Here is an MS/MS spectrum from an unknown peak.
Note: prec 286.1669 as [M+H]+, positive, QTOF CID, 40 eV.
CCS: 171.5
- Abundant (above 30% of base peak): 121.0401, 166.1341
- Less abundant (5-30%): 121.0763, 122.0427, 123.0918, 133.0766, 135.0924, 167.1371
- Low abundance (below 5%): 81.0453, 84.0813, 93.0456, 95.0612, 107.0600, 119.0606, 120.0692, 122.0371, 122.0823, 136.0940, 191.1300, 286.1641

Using [M+H]+, the arithmetic 286.1669 - 1.0073 gives 285.1596 Da for M.
Candidates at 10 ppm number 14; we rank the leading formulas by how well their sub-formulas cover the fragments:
C12H20FN5O2 -1.7 ppm, 93%
C13H24N3O2P -3.5 ppm, 93%
C15H19N5O +2.3 ppm, 92%
C12H23N5OS -9.5 ppm, 92%
C7H21ClFN9 +1.3 ppm, 83%
Rather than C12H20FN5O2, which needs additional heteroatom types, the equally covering C15H19N5O is selected (+2.3 ppm, RDBE 9).
With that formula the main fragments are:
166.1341 C9H16N3+, loss of C6H4N2O
135.0924 C8H11N2+, loss of C7H9N3O
133.0766 C8H9N2+, loss of C7H11N3O
123.0918 C7H11N2+, loss of C8H9N3O
121.0763 C7H9N2+, loss of C8H11N3O
121.0401 C6H5N2O+, loss of C9H15N3
107.0600 C6H7N2+, loss of C9H13N3O
Note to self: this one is c1cc(NC(=O)N(C)CC2CCc3nccn3C2)ccn1, C15H19N5O.
